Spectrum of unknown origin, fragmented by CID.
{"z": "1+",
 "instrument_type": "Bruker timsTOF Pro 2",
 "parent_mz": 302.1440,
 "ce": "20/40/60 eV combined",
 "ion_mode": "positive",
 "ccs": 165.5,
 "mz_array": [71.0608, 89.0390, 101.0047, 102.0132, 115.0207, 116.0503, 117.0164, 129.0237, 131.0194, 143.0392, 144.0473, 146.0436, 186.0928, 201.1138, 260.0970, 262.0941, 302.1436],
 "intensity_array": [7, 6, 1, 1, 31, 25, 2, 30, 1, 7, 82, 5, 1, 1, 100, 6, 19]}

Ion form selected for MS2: [M+H]+. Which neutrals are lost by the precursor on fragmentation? C3H6 (propene) to 260.0970. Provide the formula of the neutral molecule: C15H19N5S. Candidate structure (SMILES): CC(C)n1c(SCc2ccccc2C#N)nnc1N(C)C.
